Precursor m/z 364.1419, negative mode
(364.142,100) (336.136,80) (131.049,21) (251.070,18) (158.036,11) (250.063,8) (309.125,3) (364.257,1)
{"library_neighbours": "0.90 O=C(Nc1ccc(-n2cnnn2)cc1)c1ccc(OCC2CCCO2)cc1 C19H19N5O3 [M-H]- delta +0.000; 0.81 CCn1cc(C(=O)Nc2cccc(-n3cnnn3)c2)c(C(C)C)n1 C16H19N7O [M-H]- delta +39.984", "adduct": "[M-H]-", "candidate_formulas": "C19H19N5O3 (+1.1 ppm), C14H20ClN9O (+3.4 ppm), C19H22ClF2N3 (+5.9 ppm), C10H26F2N5O3PS (+8.1 ppm), C13H23F4NO6 (+8.3 ppm); 72 CHNOPSFCl formulas within 10 ppm", "formula": "C19H19N5O3", "groups": "amide; benzene ring", "smiles": "O=C(Nc1cccc(-n2cnnn2)c1)c1ccc(OCC2CCCO2)cc1", "instrument": "Bruker timsTOF Pro 2", "collision_energy": "20 eV", "ccs": "199.3"}
